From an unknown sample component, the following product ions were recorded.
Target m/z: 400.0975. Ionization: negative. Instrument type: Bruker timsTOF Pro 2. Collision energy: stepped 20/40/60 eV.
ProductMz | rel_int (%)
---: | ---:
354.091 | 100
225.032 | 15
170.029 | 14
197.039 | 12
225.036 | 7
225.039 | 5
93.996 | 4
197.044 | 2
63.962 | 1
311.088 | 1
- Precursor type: [M+HCOO]-
- Formula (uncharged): C18H17N3O3S
- Report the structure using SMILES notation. CNS(=O)(=O)c1cccc(CNC(=O)c2ccc3ccccc3n2)c1
